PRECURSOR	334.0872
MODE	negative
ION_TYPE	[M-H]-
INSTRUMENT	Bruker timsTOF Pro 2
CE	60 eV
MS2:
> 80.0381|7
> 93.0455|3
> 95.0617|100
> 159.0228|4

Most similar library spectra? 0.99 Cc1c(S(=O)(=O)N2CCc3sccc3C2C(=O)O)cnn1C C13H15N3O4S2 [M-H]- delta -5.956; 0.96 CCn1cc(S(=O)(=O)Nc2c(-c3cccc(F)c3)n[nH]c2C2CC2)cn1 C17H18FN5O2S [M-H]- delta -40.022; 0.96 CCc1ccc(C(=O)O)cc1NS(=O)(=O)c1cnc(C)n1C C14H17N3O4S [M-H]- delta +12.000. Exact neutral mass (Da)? 335.0940. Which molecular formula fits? C15H17N3O4S. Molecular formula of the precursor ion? C15H16N3O4S-. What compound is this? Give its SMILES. Cc1nn(C)cc1S(=O)(=O)N1Cc2ccccc2CC1C(=O)O.
